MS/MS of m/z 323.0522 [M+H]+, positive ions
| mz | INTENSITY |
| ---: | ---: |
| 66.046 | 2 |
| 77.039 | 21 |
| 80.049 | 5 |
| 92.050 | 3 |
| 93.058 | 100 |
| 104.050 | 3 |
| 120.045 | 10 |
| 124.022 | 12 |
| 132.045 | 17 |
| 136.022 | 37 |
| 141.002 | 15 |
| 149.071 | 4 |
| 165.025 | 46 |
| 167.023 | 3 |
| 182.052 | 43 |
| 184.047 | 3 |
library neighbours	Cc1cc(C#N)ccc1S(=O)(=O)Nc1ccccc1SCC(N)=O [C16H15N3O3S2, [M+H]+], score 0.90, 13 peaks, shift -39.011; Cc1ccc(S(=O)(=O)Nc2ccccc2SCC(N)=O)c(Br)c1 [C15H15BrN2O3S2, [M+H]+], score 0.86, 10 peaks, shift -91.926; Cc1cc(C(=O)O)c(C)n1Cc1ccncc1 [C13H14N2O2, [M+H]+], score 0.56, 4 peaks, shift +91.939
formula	C14H14N2O3S2
smiles	NC(=O)CSc1ccccc1NS(=O)(=O)c1ccccc1
name	2-[(2-benzenesulfonamidophenyl)sulfanyl]acetamide
instrument	Bruker timsTOF Pro 2
collision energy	stepped 20/40/60 eV
ccs	166.6
